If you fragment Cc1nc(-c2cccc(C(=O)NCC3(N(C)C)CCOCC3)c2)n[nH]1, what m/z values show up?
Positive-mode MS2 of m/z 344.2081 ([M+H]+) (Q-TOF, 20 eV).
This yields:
96.0808|2 = C6H10N+
97.0650|12 = C6H9O+
186.0667|25 = C10H8N3O+
203.0932|4 = C10H11N4O+
269.1400|8 = C15H17N4O+
299.1504|100 = C16H19N4O2+
344.2083|59 = C18H26N5O2+
CCS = 189.6
